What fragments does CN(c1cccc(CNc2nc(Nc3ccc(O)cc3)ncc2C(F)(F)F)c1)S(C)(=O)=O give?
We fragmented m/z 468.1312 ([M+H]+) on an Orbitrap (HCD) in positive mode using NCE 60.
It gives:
mz,intensity
118.0645,23
119.0723,79
120.0801,100
135.0910,84
198.0583,29
216.0564,30
236.0626,19
271.0799,90
320.1503,27
348.1251,66
349.1328,41
352.1124,25
368.1312,25
371.1111,25
372.1189,20
388.1378,38
